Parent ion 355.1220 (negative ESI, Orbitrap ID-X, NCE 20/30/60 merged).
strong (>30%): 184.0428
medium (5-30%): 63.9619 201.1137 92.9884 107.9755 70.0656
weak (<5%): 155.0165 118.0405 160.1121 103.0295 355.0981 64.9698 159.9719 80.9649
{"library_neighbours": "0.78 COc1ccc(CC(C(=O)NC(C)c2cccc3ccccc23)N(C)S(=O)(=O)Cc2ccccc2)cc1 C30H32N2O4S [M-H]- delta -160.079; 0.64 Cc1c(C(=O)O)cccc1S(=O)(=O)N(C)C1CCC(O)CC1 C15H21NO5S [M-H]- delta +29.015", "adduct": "[M-H]-", "formula": "C18H20N4O2S", "precursor_ion": "C18H19N4O2S-", "fragments": "201.1137 C11H13N4-, 184.0428 C8H10NO2S-, 92.9884 CH3NO2S-, 70.0656 C4H8N-, 63.9619 O2S-", "smiles": "CN(C1CCN(c2ccc(C#N)nc2)C1)S(=O)(=O)Cc1ccccc1"}
